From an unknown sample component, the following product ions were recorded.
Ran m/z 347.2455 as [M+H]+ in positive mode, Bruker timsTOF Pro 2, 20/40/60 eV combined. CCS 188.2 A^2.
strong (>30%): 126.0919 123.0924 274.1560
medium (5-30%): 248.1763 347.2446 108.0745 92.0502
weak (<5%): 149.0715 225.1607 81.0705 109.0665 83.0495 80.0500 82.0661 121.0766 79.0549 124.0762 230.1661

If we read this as [M+H]+, the neutral should be 347.2455 - 1.0073 = 346.2382 Da.
Formula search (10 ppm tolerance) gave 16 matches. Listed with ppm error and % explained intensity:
C17H35N2O3P -0.9 ppm, 91%
C19H30N4O2 +3.9 ppm, 95%
C12H27FN10O +8.3 ppm, 93%
The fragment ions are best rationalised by C19H30N4O2 (delta +3.9 ppm, RDBE 7).
Explained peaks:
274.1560 C15H20N3O2+, loss of C4H11N
248.1763 C14H22N3O+, loss of C5H9NO
126.0919 C7H12NO+, loss of C12H19N3O
123.0924 C7H11N2+, loss of C12H20N2O2
92.0502 C6H6N+, loss of C13H25N3O2
All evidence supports C19H30N4O2 with the connectivity Cc1ccc(N(C)C(=O)CC2CCCN(C(=O)NCC(C)C)C2)nc1.
